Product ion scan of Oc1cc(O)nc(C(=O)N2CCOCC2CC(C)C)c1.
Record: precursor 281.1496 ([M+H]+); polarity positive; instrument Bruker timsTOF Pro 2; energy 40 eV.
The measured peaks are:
110.0245:100[C5H4NO2+] 137.0355:78[C6H5N2O2+] 138.0194:30[C6H4NO3+] 181.0617:26[C8H9N2O3+] 128.0349:9 119.0250:4[C6H3N2O+] 156.0296:3 68.9983:2[C3HO2+] 92.0137:2[C5H2NO+]
Ion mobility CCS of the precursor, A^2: 168.7
